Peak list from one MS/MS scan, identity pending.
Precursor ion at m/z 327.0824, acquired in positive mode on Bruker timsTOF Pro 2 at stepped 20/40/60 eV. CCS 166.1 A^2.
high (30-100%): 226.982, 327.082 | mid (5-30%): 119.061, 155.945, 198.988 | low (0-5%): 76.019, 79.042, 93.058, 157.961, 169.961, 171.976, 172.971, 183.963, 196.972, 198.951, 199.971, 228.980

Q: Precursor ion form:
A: [M+H]+
Q: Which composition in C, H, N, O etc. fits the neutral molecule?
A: C13H19BrN4O
Q: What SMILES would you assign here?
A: CN(C)c1ncc(Br)cc1C(=O)N1CCC(CN)C1
